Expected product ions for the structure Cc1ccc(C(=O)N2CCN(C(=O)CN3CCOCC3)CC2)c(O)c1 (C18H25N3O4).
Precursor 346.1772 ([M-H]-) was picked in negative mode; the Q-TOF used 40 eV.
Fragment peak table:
219.115:100 176.072:51 107.051:19 144.067:15 150.056:11 143.082:5 149.058:3 212.140:2 82.028:2
